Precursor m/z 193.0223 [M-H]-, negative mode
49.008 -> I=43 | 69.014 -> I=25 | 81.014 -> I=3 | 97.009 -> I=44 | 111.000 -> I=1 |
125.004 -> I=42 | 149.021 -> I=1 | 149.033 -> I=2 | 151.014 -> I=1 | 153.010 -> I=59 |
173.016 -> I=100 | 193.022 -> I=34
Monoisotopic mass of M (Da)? 194.0303
What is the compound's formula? C6H5F3N2O2
Any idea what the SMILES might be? Cc1[nH]nc(C(F)(F)F)c1C(=O)O
Which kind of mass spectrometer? Orbitrap ID-X
Energy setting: NCE 15/20/30/60 merged
